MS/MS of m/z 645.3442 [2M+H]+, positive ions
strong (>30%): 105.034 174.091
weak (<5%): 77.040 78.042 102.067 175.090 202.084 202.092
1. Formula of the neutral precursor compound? C20H22N2O2
2. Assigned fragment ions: 174.091 C11H12NO+, 105.034 C7H5O+
3. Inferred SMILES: CCc1ccccc1NC(=O)C1CCCN1C(=O)c1ccccc1
4. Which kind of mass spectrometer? Bruker timsTOF Pro 2
5. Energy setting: 60 eV
6. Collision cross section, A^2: 250.8
